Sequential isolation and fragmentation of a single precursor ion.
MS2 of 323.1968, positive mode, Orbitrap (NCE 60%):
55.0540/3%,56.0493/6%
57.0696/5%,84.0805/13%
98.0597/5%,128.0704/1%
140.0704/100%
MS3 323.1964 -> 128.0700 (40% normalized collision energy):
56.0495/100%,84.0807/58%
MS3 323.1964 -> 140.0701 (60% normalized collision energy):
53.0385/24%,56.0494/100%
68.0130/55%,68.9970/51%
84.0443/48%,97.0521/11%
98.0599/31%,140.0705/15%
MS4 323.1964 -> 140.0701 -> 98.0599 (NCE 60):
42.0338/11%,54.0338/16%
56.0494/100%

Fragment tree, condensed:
C17H27N2O4+ -(C11H17NO2)-> C6H10NO2+
C17H27N2O4+ -(C10H17NO2)-> C7H10NO2+ -(C2H2O)-> C5H8NO+
adduct	[M+H]+
formula	C17H26N2O4
smiles	Cc1cc(OC2CCN(C(=O)OC(C)(C)C)CC2)cc(=O)n1C
name	tert-butyl 4-[(1,6-dimethyl-2-oxo-1,2-dihydropyridin-4-yl)oxy]piperidine-1-carboxylate
